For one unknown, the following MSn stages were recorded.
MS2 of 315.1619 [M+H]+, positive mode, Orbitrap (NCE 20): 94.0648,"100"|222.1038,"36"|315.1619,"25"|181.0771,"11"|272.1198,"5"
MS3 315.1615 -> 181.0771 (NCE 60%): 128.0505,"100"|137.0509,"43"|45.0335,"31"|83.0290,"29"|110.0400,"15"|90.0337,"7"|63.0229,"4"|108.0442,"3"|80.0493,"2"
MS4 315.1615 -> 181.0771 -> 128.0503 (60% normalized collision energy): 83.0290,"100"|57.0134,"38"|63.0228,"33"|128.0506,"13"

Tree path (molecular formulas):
C17H20FN4O+ -(C8H10N2)-> C9H10FN2O+
Based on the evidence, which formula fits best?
C17H19FN4O
In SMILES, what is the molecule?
Cc1nc(C(=O)N2CCN(Cc3cccnc3)CC2)ccc1F
